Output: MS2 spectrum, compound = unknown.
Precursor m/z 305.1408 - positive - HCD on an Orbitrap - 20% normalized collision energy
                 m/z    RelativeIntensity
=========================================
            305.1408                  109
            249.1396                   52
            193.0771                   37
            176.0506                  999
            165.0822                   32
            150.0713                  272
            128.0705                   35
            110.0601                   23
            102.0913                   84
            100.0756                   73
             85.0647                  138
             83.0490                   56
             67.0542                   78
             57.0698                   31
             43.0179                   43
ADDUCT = [M+H]+
NEUTRAL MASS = 304.1336
PRECURSOR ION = C15H18FN4O2+
FORMULA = C15H17FN4O2
SMILES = Cc1cc(F)ccc1-n1cc(C(=O)NCC2CCCO2)nn1
